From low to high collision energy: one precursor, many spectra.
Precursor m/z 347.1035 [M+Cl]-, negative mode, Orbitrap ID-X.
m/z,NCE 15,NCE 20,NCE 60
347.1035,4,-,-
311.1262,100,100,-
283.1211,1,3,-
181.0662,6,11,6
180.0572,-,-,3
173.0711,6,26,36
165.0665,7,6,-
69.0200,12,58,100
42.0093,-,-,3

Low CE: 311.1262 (C15H15N6O2-) most intense. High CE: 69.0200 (CHN4-) most intense.
- What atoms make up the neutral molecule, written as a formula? C15H16N6O2
- Elucidated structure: Cc1cc(=O)[nH]c2cc(NC(=O)CCCn3cnnn3)ccc12
